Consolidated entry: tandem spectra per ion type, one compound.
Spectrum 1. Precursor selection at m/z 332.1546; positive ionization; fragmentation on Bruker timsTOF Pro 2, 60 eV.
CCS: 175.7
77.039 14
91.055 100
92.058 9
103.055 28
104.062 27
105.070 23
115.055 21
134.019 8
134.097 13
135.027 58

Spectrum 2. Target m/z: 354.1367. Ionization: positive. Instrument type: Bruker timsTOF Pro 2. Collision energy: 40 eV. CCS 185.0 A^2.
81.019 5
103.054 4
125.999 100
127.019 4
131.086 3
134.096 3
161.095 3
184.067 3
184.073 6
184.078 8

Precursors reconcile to 331.1473 from 332.1546 as [M+H]+; 331.1475 from 354.1367 as [M+Na]+.
formula	C16H21N5OS
fragments	from the [M+H]+ precursor, 135.027 C8H7S+; 105.070 C8H9+; 104.062 C8H8+; 103.055 C8H7+; 91.055 C7H7+
smiles	c1ccccc1CC(Sc1nnnn1C1CCCC1)C(=O)NC
